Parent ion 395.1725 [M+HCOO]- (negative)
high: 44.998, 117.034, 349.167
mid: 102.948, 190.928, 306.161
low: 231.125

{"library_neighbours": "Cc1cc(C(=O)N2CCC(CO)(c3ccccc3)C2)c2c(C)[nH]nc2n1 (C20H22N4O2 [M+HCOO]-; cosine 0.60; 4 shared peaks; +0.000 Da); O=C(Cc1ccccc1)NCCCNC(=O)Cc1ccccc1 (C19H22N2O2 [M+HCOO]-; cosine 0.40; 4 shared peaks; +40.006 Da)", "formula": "C20H22N4O2", "fragments": "349.167 C20H21N4O2-, 231.125 C12H15N4O-, 117.034 C8H5O-", "smiles": "Cc1cc(N2CCC(NC(=O)c3cc4ccccc4o3)CC2)nc(C)n1", "instrument": "Orbitrap ID-X, MSn scans merged into one pseudo-MS2", "collision_energy": "stepped or merged NCE 15/20/40/60"}
